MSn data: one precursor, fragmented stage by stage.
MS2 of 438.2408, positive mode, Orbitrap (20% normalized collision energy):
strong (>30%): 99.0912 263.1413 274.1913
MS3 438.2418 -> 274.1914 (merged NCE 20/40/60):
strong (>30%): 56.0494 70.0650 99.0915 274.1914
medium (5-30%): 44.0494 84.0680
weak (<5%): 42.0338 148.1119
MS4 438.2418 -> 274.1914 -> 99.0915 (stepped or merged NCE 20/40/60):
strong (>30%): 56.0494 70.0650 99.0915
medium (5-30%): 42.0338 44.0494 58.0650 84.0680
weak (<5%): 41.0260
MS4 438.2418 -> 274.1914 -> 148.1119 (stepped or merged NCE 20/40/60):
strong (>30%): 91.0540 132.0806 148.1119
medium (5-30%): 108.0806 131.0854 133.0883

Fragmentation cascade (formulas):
C23H29FN7O+ -(C7H5FN4)-> C16H24N3O+ -(C11H13NO)-> C5H11N2+
C23H29FN7O+ -(C7H5FN4)-> C16H24N3O+ -(C6H10N2O)-> C10H14N+
Q: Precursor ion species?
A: [M+H]+
Q: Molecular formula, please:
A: C23H28FN7O
Q: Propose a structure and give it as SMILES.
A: CC(C)(C)c1ccc(NC(=O)N2CCN(Cc3nnnn3-c3ccc(F)cc3)CC2)cc1
